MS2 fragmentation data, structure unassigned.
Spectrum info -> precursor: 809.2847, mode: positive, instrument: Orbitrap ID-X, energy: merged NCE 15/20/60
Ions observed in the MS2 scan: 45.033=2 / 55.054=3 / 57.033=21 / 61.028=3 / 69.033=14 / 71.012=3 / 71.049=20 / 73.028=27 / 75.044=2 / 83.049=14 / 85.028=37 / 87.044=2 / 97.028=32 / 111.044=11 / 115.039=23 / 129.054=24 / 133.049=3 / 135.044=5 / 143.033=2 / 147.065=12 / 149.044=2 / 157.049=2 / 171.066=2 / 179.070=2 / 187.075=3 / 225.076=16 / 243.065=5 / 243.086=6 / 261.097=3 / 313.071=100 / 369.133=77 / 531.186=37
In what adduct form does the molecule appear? [M+H]+
Neutral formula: C38H48O19
To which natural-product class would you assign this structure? Shikimates and Phenylpropanoids; Flavonoids; Flavonols
Assigned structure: COc1ccc(-c2oc3c(CC=C(C)C)c(OC4OC(CO)C(O)C(O)C4O)cc(O)c3c(=O)c2OC2OC(C)C(O)C(O)C2OC2OCC(O)C(O)C2O)cc1
Identify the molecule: Epimedin B
Q: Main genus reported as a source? Epimedium
